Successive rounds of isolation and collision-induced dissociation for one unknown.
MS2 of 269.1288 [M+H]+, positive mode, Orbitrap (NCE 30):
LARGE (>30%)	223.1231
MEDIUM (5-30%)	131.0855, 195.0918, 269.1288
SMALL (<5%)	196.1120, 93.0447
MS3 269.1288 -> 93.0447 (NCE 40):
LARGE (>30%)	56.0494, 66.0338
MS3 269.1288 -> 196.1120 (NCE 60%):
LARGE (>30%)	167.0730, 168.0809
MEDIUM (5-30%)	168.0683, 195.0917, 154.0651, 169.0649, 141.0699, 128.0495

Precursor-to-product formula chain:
C16H17N2O2+ -(C11H12O2)-> C5H5N2+
Q: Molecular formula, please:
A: C16H16N2O2
Q: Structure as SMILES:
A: O=C(O)c1cccc(N2CCC(c3ccccc3)C2)n1
